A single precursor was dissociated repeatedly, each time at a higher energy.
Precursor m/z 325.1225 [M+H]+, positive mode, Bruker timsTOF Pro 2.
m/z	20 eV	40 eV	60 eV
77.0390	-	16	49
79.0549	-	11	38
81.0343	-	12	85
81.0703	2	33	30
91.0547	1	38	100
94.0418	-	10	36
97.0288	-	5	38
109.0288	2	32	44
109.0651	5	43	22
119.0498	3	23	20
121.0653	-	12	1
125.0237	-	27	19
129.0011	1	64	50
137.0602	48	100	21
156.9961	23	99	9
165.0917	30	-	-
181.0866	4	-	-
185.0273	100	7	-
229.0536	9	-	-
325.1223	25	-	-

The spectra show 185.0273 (C8H9O3S+) as the strongest signal at low energy, with 91.0547 (C7H7+) taking its place at high energy.
fragments: 185.0273 C8H9O3S+, 165.0917 C10H13O2+, 137.0602 C8H9O2+, 121.0653 C8H9O+, 119.0498 C8H7O+, 109.0651 C7H9O+, 91.0547 C7H7+, 77.0390 C6H5+
formula: C15H20N2O4S
smiles: CCOc1ccc(OCC)c(S(=O)(=O)n2nc(C)cc2C)c1
